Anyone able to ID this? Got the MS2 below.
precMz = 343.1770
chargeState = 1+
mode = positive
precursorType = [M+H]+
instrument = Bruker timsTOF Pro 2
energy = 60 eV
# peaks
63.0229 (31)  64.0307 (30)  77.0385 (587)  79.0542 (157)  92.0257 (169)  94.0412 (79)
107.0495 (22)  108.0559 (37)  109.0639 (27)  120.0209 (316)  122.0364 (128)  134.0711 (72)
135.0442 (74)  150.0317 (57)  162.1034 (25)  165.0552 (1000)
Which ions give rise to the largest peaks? 165.0552 C9H9O3+, 135.0442 C8H7O2+, 134.0711 C7H8N3+, 108.0559 C5H6N3+, 94.0412 C4H4N3+, 92.0257 C4H2N3+, 79.0542 C6H7+, 77.0385 C6H5+
What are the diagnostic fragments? 135.0442 = methylenedioxybenzyl or methoxybenzoyl; 77.0385 = phenyl
Predicted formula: C18H22N4O3
Does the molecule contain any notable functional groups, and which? methoxy; secondary amine; aniline nitrogen; benzene ring; piperidine; pyrimidine
Give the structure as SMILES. COc1cc(CNC2CCCN(c3ncccn3)C2)cc2c1OCO2
What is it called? N-[(7-methoxy-1,3-dioxaindan-5-yl)methyl]-1-(pyrimidin-2-yl)piperidin-3-amine
